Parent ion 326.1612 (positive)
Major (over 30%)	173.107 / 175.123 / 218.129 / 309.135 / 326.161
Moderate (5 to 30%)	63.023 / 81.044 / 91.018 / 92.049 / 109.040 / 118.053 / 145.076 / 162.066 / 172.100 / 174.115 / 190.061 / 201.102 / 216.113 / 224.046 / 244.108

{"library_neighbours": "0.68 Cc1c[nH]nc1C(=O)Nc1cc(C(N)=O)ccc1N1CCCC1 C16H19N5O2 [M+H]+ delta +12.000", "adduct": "[M+H]+", "formula": "C17H19N5O2", "fragments": "309.135 C17H17N4O2+; 218.129 C12H16N3O+; 175.123 C11H15N2+; 173.107 C11H13N2+; 109.040 C5H5N2O+", "rdbe": "11", "smiles": "NC(=O)c1ccc(N2CCCCC2)c(NC(=O)c2ccnnc2)c1", "instrument": "Orbitrap ID-X, MSn scans merged into one pseudo-MS2", "collision_energy": "NCE 15/20/40/60 merged"}
